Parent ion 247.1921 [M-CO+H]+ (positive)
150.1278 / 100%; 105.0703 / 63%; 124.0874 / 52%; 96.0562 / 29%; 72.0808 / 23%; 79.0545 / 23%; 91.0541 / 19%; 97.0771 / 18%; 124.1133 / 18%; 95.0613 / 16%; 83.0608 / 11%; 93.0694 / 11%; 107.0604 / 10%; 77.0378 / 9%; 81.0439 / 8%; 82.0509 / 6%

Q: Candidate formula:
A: C15H22N4O
Q: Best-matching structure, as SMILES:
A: C1=CCC(CN2CCN(c3cnn(C)c3)C(=O)C2)CC1
Q: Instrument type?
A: Bruker timsTOF Pro 2
Q: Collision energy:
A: 40 eV
Q: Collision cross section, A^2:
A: 157.0
